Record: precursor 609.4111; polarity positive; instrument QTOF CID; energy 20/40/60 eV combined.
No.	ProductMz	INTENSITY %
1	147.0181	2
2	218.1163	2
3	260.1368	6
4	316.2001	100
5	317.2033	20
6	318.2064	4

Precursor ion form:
[2M+Na]+
Exact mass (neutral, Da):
293.2103
Formula:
C16H27N3O2
Structure, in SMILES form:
CC1CCCCC1NC(=O)CCc1nc(C(C)(C)C)no1
